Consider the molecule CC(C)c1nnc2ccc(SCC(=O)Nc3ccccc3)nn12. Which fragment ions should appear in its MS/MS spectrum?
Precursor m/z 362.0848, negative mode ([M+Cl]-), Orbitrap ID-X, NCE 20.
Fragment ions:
161.0824	25
193.0544	11
207.0699	48
252.1244	24
326.1069	100	C16H16N5OS-
